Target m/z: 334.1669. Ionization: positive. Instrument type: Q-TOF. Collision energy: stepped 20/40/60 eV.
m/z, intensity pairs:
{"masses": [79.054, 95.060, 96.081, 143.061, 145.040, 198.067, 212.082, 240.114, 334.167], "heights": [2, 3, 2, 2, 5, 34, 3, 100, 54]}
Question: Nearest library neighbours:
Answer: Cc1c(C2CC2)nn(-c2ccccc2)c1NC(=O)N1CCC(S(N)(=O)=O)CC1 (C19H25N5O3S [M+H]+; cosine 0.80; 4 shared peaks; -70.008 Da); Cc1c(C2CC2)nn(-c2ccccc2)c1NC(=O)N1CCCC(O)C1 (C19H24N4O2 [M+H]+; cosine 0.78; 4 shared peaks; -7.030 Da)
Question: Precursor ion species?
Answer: [M+H]+
Question: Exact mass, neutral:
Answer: 333.1590
Question: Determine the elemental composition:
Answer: C19H19N5O
Question: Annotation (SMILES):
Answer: Cc1ccc(C(=O)Nc2ccccc2-c2ncc3n2CCCC3)nn1
